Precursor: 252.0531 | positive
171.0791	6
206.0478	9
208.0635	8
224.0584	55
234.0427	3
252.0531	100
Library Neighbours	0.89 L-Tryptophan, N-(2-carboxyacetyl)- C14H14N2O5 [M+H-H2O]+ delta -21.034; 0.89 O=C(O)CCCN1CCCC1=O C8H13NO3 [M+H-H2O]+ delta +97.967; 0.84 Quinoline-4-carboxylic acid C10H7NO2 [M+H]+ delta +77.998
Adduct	[M+H]+
Neutral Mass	251.0462
Formula	C11H10ClN3O2
Fragments	224.0584 C10H11ClN3O+, 208.0635 C10H11ClN3+, 206.0478 C10H9ClN3+
Smiles	Cc1cc(C)n(-c2ccc(Cl)c(C(=O)O)n2)n1
Instrument	Orbitrap ID-X
Collision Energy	NCE 20
